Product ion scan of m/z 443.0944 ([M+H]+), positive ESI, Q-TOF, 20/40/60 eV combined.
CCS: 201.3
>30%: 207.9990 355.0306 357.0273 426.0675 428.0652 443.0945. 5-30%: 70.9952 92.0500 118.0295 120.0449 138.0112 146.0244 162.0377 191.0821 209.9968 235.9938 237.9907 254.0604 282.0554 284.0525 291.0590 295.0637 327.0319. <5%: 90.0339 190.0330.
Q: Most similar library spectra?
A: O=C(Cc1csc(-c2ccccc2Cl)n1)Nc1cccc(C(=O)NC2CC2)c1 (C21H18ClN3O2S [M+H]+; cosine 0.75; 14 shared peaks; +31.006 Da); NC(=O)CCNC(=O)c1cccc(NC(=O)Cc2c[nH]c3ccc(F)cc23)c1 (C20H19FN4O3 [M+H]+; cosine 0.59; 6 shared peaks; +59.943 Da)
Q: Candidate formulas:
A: C21H19ClN4O3S (+1.1 ppm), C9H19ClF4N10S2 (+2.5 ppm), C16H17ClF2N8OS (-7.1 ppm); 345 CHNOPSFCl formulas within 10 ppm
Q: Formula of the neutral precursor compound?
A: C21H19ClN4O3S
Q: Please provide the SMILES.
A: c1(C(=O)NCCC(N)=O)cccc(NC(=O)Cc2csc(-c3ccccc3Cl)n2)c1
Q: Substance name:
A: 3-[(3-{2-[2-(2-chlorophenyl)-1,3-thiazol-4-yl]acetamido}phenyl)formamido]propanamide
